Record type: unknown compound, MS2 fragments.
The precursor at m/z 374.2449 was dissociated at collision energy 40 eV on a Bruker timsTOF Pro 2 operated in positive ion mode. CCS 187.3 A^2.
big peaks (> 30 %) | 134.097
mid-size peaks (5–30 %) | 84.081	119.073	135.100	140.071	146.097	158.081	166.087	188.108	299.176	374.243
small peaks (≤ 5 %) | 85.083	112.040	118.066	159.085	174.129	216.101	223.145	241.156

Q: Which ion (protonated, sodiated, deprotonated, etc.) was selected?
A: [M+H]+
Q: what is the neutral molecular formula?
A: C21H31N3O3
Q: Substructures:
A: amide, lactam, primary amine, benzene ring, piperidine
Q: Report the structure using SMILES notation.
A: c1cccc(CC)c1N1CC(C(=O)N2CCC(OCCCN)CC2)CC1=O
Q: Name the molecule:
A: 4-[4-(3-aminopropoxy)piperidine-1-carbonyl]-1-(2-ethylphenyl)pyrrolidin-2-one
